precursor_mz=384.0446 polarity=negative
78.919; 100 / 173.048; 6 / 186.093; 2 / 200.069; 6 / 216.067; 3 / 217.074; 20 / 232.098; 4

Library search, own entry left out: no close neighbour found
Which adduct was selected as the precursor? [M-H]-
Anyone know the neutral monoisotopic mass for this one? 385.0525
Determine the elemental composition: C16H20BrNO5
Proposed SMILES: CCOc1c(Br)cc(C(=O)N2CCCCC2C(=O)O)cc1OC
Which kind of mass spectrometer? Bruker timsTOF Pro 2
Collision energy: 40 eV
Collision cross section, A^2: 182.9
